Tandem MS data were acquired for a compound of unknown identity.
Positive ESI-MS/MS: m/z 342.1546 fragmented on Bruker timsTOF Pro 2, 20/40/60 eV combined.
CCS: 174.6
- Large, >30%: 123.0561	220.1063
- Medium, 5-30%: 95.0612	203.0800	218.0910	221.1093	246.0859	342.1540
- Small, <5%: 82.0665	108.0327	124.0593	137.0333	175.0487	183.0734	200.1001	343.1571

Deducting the [M+H]+ adduct from the precursor gives 342.1546 - 1.0073 = 341.1473 Da.
42 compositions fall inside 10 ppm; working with C15H18F3N5O (+2.9 ppm; RDBE 8).
MS2 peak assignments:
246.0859 C10H11F3N3O+, loss of C5H8N2
220.1063 C9H13F3N3+, loss of C6H6N2O
218.0910 C9H11F3N3+, loss of C6H8N2O
203.0800 C9H10F3N2+, loss of C6H9N3O
123.0561 C6H7N2O+, loss of C9H12F3N3
82.0665 C5H8N+, loss of C10H11F3N4O
Substructure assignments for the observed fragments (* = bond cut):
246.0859 *C(=O)N1CCC(c2ncc(C(F)(F)F)[nH]2)CC1
220.1063 *N1CCC(c2ncc(C(F)(F)F)[nH]2)CC1
218.0910 *N1CCC(c2ncc(C(F)(F)F)[nH]2)CC1
203.0800 *CCC(CC*)c1ncc(C(F)(F)F)[nH]1
Result: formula C15H18F3N5O, SMILES CCc1[nH]ncc1C(=O)N1CCC(c2ncc(C(F)(F)F)[nH]2)CC1
